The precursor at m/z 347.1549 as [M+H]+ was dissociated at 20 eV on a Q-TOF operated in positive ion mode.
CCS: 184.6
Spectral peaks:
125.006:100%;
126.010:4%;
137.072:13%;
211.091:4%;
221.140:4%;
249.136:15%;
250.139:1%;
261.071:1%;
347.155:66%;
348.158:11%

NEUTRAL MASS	346.1463
FRAGMENTS	249.136 C12H17N4O2+; 221.140 C11H17N4O+; 211.091 C10H15N2OS+; 137.072 C7H9N2O+; 125.006 C6H5OS+
FORMULA	C17H22N4O2S
NAME	1-(5-methylthiophene-2-carbonyl)-4-[5-(propan-2-yl)-1H-pyrazole-3-carbonyl]piperazine
SMILES	Cc1ccc(C(=O)N2CCN(C(=O)c3cc(C(C)C)[nH]n3)CC2)s1
